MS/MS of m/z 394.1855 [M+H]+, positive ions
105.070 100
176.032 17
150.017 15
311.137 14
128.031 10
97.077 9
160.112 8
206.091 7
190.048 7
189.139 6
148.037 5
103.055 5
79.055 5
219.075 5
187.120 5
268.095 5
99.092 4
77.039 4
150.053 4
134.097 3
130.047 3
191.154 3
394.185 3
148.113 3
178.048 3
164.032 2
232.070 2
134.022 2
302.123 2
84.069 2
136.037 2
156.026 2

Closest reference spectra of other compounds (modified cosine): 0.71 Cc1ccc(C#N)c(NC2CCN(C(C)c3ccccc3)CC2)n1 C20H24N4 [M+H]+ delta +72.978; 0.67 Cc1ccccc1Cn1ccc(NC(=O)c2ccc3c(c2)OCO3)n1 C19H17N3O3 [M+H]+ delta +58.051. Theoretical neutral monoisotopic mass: 393.1776. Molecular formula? C19H22F3N5O. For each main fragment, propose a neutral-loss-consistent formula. 160.112 C11H14N+; 105.070 C8H9+; 97.077 C5H9N2+. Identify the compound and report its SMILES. O=C(c1nnn(C2CC2)c1C(F)(F)F)N1CCN(CCc2ccccc2)CC1. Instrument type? Bruker timsTOF Pro 2. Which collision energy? 40 eV. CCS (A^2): 193.3.
